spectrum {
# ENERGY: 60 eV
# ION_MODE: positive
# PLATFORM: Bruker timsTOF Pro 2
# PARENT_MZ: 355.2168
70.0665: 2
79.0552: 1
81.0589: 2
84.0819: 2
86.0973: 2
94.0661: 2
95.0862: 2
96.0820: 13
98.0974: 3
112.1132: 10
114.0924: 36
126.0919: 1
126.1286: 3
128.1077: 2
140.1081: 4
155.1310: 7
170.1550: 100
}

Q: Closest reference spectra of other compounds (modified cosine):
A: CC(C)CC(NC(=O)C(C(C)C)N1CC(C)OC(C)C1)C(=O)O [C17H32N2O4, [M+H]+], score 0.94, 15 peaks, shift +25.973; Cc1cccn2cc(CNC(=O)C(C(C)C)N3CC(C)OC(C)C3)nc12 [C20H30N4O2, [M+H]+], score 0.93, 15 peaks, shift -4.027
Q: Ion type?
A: [M+H]+
Q: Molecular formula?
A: C17H30N4O2S
Q: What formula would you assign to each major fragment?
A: 170.1550 C10H20NO+, 140.1081 C8H14NO+, 114.0924 C6H12NO+, 112.1132 C7H14N+, 98.0974 C6H12N+, 96.0820 C6H10N+
Q: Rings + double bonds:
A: 5
Q: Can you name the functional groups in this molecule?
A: amide, tertiary amine, morpholine
Q: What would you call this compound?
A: N-(5-tert-butyl-1,3,4-thiadiazol-2-yl)-2-(2,6-dimethylmorpholin-4-yl)-3-methylbutanamide
Q: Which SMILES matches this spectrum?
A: CC1CN(C(C(=O)Nc2nnc(C(C)(C)C)s2)C(C)C)CC(C)O1
